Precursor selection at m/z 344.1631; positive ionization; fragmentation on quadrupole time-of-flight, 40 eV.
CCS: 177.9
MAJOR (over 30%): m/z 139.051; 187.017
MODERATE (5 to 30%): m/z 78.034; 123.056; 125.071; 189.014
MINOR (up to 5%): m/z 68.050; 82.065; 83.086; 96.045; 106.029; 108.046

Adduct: [M+H]+
Formula: C15H25N3O4S
Fragments: 187.017 C6H7N2O3S+; 125.071 C6H9N2O+; 123.056 C6H7N2O+; 82.065 C5H8N+; 78.034 C5H4N+
Smiles: CC(O)CN(C1CCCCC1)S(=O)(=O)c1cc(C(N)=O)n(C)c1
